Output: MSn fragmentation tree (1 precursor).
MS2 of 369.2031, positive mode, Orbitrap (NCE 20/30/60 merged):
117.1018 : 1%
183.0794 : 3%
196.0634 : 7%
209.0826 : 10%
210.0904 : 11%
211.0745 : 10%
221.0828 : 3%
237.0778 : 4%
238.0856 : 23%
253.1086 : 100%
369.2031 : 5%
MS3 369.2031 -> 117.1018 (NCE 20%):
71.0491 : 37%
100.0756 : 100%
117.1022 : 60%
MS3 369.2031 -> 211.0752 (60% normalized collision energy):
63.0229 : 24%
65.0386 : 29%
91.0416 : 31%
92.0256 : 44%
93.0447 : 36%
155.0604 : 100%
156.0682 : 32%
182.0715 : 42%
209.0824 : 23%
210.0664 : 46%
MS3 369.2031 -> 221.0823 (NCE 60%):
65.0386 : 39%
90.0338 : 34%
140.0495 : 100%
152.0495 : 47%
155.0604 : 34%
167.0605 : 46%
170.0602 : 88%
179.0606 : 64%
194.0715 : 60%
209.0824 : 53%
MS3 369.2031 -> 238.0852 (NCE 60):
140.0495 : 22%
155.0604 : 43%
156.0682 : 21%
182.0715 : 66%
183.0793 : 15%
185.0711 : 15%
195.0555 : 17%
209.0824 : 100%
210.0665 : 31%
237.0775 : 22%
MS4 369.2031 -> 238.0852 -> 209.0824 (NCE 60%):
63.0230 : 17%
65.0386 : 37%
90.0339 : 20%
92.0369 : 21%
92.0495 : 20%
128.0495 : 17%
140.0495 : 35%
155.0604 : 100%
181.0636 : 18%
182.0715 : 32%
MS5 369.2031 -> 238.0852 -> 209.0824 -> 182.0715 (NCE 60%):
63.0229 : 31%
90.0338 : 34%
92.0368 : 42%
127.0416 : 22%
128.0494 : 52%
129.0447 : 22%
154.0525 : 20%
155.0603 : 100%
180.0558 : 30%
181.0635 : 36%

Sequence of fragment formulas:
C19H25N6O2+ -(C14H12N4O)-> C5H13N2O+
C19H25N6O2+ -(C6H16N2O2)-> C13H9N4+
- By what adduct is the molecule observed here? [M+H]+
- Molecular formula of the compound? C19H24N6O2
- Resolved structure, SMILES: COc1cccc(Nc2ncnn3ccc(CN4CCC(N)C(O)C4)c23)c1
